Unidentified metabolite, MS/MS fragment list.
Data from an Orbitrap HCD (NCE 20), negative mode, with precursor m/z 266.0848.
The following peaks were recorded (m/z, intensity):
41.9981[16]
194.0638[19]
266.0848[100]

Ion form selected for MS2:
[M-H]-
Exact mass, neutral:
267.0929
Which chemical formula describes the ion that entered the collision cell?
C13H16NO3S-
Main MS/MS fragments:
194.0638 C10H12NOS-, 41.9981 CNO-
Ion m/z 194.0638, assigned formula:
C10H12NOS-
Lost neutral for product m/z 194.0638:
C3H4O2
Notable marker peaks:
41.9981 = cyanate
So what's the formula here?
C13H17NO3S
RDBE:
6
Detected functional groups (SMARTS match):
carboxylic acid, amide, thiophene
Tentative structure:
O=C(O)CCNC(=O)c1cc2c(s1)CCCCC2
